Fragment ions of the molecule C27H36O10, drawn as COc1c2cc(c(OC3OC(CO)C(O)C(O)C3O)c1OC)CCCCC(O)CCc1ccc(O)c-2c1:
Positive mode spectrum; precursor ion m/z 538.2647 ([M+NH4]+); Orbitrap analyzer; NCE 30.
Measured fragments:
mass <- c(83.049, 137.059, 184.073, 199.075, 241.086, 253.087, 271.097, 281.154, 309.149, 341.175, 359.185)
y <- c(103, 106, 74, 153, 174, 62, 325, 62, 525, 1000, 71)
